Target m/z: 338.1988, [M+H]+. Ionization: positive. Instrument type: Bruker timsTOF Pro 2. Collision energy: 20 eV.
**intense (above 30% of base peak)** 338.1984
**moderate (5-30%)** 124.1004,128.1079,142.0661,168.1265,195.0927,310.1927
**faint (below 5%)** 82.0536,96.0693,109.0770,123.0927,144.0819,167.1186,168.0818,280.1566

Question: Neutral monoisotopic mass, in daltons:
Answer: 337.1903
Question: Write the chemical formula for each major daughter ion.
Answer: 142.0661 C10H8N+, 128.1079 C7H14NO+
Question: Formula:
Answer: C19H23N5O
Question: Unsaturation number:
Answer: 11
Question: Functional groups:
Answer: tertiary amine, benzene ring, pyridine, morpholine
Question: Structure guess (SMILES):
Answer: CC1CN(Cc2cn(Cc3cnc4ccccc4c3)nn2)CC(C)O1
